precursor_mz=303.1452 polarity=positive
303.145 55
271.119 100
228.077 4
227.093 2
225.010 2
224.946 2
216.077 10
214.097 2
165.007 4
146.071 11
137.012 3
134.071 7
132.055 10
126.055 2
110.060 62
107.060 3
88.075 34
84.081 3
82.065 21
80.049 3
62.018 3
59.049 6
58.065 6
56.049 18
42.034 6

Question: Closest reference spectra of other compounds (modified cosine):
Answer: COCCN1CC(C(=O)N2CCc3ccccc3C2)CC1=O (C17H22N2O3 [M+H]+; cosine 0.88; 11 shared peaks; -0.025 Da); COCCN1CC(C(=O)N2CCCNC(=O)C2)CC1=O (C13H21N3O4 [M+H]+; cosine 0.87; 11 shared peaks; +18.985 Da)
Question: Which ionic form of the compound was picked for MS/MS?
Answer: [M+H]+
Question: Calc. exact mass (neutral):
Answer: 302.1379
Question: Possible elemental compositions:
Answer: C15H18N4O3 (+0.1 ppm), C13H20F2N4S (+0.8 ppm), C8H24ClN6O2P (-2.5 ppm), C10H18F4N4O2 (+4.4 ppm); 16 CHNOPSFCl formulas within 5 ppm
Question: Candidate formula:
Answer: C15H18N4O3
Question: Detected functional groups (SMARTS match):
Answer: amide; lactam; methoxy; benzene ring; pyrazole
Question: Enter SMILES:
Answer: COCCN1CC(C(=O)Nc2ccc3[nH]ncc3c2)CC1=O
Question: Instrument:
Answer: Orbitrap ID-X, MSn scans merged into one pseudo-MS2
Question: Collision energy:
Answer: stepped or merged NCE 15/20/30/40/60
